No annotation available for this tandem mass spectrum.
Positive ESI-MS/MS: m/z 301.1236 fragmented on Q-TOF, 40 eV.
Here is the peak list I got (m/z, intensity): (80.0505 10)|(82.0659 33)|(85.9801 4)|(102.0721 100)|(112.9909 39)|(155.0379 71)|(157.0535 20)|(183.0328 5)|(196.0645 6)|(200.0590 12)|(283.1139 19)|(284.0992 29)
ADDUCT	[M+H]+
FORMULA	C13H18ClFN4O
SMILES	CC(C)c1ncc(Cl)c(C(=O)NCC2CC(F)CN2)n1
